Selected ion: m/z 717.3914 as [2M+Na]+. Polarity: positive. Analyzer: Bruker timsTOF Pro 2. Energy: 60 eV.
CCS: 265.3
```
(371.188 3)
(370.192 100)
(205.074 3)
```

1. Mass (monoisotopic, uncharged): 347.2009
2. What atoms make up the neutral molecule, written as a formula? C19H26FN3O2
3. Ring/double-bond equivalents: 8
4. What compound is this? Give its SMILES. Cc1ccc(F)cc1NC(=O)CNC(=O)NC(C)C1CC2CCC1C2
